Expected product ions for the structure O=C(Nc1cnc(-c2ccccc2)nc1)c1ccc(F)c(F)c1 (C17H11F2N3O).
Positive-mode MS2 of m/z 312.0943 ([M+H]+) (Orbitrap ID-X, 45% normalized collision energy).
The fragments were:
strong: m/z 312.094 173.071 172.087 145.076 141.015
medium: m/z 209.052 198.066 181.057 171.055 154.046 104.049
